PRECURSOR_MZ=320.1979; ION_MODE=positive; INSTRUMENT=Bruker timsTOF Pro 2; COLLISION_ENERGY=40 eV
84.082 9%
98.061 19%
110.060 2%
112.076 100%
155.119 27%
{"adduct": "[M+H]+", "formula": "C17H25N3O3", "fragments": "155.119 C8H15N2O+, 112.076 C6H10NO+, 98.061 C5H8NO+", "rdbe": "7", "smiles": "COc1cccc(NC(=O)CCN(C)C2CCC(=O)N(C)C2)c1"}
